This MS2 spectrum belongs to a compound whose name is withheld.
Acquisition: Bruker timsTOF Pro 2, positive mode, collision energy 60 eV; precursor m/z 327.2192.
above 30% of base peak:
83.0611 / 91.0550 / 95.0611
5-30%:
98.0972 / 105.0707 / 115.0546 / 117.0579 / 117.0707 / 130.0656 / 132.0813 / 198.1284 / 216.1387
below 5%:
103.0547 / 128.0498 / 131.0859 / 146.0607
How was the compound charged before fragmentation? [M+H]+
Precursor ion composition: C19H27N4O+
Note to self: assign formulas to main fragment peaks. 105.0707 C8H9+, 98.0972 C6H12N+, 95.0611 C5H7N2+, 91.0550 C7H7+, 83.0611 C4H7N2+
m/z 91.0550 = C7H7+
To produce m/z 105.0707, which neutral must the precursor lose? C11H18N4O
Top-ranked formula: C19H26N4O
Unsaturation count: 9
Substructure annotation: urea, benzene ring, piperidine, pyrazole
What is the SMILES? C1CN(C(=O)NCc2c[nH]nc2C)CC(c2ccccc2)C1(C)C
